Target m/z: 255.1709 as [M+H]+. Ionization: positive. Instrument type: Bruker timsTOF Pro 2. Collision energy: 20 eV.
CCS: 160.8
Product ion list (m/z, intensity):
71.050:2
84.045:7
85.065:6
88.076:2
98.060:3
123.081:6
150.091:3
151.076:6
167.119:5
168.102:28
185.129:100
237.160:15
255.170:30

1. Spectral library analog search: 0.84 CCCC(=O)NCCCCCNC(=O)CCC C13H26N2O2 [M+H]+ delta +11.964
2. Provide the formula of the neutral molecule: C13H22N2O3
3. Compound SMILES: CC(C)C(=O)NC1CCC(=O)NC1C1CCCO1
4. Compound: 2-methyl-N-[(2S,3S)-6-oxo-2-(oxolan-2-yl)piperidin-3-yl]propanamide
